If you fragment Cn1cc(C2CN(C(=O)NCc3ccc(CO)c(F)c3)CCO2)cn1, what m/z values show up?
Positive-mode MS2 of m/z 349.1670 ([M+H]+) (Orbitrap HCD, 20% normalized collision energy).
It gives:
83.0603 , 2 C4H7N2+ / 86.0600 , 2 C4H8NO+ / 95.0603 , 39 C5H7N2+ / 125.0709 , 3 C6H9N2O+ / 138.0714 , 8 C8H9FN+ / 139.0554 , 13 C8H8FO+ / 168.1132 , 100 C8H14N3O+ / 193.1085 , 11 C9H13N4O+ / 194.0925 , 20 C9H12N3O2+ / 203.0980 , 4 C12H12FN2+ / 211.1193 , 6 C9H15N4O2+ / 249.1035 , 5 C13H14FN2O2+ / 331.1566 , 66 C17H20FN4O2+ / 349.1670 , 8 C17H22FN4O3+
